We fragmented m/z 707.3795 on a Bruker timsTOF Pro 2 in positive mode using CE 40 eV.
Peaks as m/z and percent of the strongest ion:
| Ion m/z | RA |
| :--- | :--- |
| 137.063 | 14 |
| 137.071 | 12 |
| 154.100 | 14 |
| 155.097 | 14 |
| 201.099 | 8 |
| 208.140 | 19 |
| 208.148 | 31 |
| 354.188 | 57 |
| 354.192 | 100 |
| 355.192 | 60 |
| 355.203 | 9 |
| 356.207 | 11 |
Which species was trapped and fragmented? [2M+H]+. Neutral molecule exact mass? 353.1852. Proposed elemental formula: C19H23N5O2. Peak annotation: 354.192 C19H24N5O2+. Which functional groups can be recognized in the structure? amide, benzene ring, pyrazole. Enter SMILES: c1ccc(C(=O)NC(C)(CC)c2noc(-c3cc(C(C)C)[nH]n3)n2)cc1.
